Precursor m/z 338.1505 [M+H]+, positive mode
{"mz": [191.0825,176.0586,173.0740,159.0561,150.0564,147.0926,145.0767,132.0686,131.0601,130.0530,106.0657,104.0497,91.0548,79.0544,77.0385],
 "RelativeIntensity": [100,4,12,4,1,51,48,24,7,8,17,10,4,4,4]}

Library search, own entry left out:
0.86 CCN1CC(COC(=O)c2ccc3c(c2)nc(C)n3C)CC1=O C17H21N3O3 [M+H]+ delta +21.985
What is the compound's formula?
C19H19N3O3
Elemental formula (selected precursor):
C19H20N3O3+
Major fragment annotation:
191.0825 C10H11N2O2+; 147.0926 C9H11N2+; 145.0767 C9H9N2+; 132.0686 C8H8N2+; 131.0601 C8H7N2+; 130.0530 C8H6N2+; 106.0657 C7H8N+; 104.0497 C7H6N+
Which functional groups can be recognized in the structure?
ester; amide; benzene ring; imidazole
Report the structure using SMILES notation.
Cc1nc2cc(C(=O)OCC(=O)NCc3ccccc3)ccc2n1C
Which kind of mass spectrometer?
Bruker timsTOF Pro 2
Energy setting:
60 eV
CCS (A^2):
194.4
